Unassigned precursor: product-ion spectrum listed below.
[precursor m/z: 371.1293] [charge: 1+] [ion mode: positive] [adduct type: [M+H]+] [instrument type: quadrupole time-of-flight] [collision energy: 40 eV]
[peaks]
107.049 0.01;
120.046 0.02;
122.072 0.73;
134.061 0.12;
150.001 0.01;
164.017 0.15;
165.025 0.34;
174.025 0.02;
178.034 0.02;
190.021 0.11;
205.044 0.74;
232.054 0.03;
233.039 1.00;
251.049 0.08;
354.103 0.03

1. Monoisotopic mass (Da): 370.1212
2. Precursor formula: C17H19N6O2S+
3. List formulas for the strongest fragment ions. 233.039 C11H9N2O2S+, 205.044 C10H9N2OS+, 164.017 C8H6NOS+, 122.072 C6H8N3+
4. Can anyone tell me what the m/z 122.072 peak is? C6H8N3+
5. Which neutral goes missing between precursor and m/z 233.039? C6H10N4
6. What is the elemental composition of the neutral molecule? C17H18N6O2S
7. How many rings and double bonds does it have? 12
8. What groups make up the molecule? amide, methoxy, aniline nitrogen, benzene ring, thiazole
9. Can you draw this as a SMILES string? COc1ccc(Nc2nc(C(=O)NC3CCCn4ncnc43)cs2)cc1
